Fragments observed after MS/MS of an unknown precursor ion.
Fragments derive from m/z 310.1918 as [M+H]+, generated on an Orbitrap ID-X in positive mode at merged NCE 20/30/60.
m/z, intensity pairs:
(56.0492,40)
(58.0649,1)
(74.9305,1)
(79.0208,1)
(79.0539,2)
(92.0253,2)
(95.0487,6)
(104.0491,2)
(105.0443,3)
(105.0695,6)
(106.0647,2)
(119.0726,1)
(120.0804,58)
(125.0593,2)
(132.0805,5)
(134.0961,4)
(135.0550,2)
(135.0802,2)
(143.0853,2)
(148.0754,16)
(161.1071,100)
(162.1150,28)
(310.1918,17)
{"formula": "C19H23N3O", "smiles": "N1(c2ccccc2)CCN(N=C(C)c2ccc(OC)cc2)CC1", "name": "N-(1-(4-METHOXYPHENYL)ETHYLIDENE)-4-PHENYL-1-PIPERAZINAMINE"}
